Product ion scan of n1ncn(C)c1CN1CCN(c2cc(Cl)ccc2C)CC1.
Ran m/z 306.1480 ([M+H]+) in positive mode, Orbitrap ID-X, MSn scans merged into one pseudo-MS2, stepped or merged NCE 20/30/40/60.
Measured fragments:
  mz=42.034 int=18 (C2H4N+)
  mz=70.065 int=61 (C4H8N+)
  mz=89.038 int=3 (C7H5+)
  mz=90.046 int=2 (C7H6+)
  mz=103.054 int=3 (C8H7+)
  mz=117.057 int=21 (C8H7N+)
  mz=125.015 int=5 (C7H6Cl+)
  mz=130.065 int=7 (C9H8N+)
  mz=144.081 int=19 (C10H10N+)
  mz=145.089 int=20 (C10H11N+)
  mz=152.026 int=7 (C8H7ClN+)
  mz=164.026 int=4 (C9H7ClN+)
  mz=180.057 int=34 (C10H11ClN+)
  mz=208.076 int=17 (C11H13ClN2+)
  mz=223.100 int=100 (C12H16ClN2+)
  mz=306.148 int=9 (C15H21ClN5+)
